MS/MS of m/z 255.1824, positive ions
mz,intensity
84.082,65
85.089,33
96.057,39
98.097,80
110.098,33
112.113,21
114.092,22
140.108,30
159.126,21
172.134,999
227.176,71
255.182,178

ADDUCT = [M+H]+
NEUTRAL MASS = 254.1743
CANDIDATE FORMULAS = C9H23FN4O3 (-1.2 ppm), C12H22N4O2 (+3.3 ppm), C7H23ClN8 (+6.7 ppm)
FORMULA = C12H22N4O2
FRAGMENTS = 172.134 C9H18NO2+, 110.098 C7H12N+, 98.097 C6H12N+, 96.057 C4H6N3+, 84.082 C5H10N+
SMILES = COCC1CN(Cc2cnnn2C)CC(C)(C)O1
INSTRUMENT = Bruker timsTOF Pro 2
COLLISION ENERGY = stepped 20/40/60 eV
CCS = 164.3
